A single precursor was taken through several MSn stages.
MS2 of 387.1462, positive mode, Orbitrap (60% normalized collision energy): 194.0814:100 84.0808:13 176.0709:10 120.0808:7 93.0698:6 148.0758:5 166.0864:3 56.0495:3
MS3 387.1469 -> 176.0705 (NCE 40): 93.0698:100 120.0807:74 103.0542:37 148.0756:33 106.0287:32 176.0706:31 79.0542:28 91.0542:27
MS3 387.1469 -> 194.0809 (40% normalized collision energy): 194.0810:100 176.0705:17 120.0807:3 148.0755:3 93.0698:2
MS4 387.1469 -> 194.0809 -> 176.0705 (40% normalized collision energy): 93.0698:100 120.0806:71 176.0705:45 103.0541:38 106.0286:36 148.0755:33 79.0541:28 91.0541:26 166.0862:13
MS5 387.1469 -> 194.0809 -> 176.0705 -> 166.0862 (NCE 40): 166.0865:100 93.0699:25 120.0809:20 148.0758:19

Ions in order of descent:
C21H24ClN2O3+ -(C11H14ClNO)-> C10H10NO2+
Question: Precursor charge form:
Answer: [M+H]+
Question: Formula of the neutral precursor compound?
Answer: C21H23ClN2O3
Question: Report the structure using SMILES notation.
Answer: C1C(Oc2ccccc2Cl)CCCN1C(=O)c1cc2c([nH]c1=O)CCCC2
